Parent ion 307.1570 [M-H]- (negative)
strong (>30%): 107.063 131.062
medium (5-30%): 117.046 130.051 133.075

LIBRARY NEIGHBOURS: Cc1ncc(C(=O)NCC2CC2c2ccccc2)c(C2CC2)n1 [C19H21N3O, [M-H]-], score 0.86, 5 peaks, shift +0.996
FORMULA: C18H20N4O
FRAGMENTS: 133.075 C8H9N2-, 131.062 C8H7N2-, 117.046 C7H5N2-, 107.063 C6H7N2-
NAME: N-[(1R,2R)-1-amino-2,3-dihydro-1H-inden-2-yl]-4-cyclopropyl-2-methylpyrimidine-5-carboxamide
SMILES: Cc1ncc(C(=O)NC2Cc3ccccc3C2N)c(C2CC2)n1
INSTRUMENT: Bruker timsTOF Pro 2
COLLISION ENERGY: 60 eV
CCS: 180.4
